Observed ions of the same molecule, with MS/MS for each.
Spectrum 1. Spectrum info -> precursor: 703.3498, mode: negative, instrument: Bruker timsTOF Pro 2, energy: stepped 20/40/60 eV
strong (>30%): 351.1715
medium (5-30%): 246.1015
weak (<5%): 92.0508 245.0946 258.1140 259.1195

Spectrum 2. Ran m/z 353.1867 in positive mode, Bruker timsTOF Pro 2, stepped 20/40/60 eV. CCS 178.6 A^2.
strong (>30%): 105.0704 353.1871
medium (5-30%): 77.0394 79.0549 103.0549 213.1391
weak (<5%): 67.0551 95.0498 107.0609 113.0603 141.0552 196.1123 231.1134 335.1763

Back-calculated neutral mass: 352.1785 from 703.3498 as [2M-H]-, 352.1794 from 353.1867 as [M+H]+.
formula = C21H24N2O3
fragments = from the [2M-H]- precursor, 351.1715 C21H23N2O3-, 258.1140 C15H16NO3-
smiles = Cc1ccccc1CN(Cc1ccccn1)C(=O)C1CCC(C(=O)O)C1
